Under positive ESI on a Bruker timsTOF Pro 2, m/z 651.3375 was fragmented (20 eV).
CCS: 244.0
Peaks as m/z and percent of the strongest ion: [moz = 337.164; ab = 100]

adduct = [2M+Na]+
neutral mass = 314.1743
formula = C17H22N4O2
fragments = 337.164 C17H22N4NaO2+
